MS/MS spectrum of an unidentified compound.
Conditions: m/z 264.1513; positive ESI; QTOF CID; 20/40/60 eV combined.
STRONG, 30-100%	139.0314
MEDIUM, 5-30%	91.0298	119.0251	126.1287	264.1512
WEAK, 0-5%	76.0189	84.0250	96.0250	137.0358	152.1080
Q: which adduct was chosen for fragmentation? [M+H]+
Provide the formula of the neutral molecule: C14H18FN3O
Structure, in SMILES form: O=C(Nc1ccc(F)nc1)N1CCC(C2CCC2)C1
